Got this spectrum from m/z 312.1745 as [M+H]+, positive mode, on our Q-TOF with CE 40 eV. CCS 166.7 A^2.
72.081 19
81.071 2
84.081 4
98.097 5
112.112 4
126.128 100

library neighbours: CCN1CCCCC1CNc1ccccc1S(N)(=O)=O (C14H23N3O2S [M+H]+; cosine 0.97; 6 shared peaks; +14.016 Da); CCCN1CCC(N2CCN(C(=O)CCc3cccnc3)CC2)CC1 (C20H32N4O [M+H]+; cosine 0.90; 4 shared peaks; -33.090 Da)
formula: C15H25N3O2S
precursor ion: C15H26N3O2S+
smiles: CCN1CCCCC1CNc1ccccc1S(=O)(=O)NC
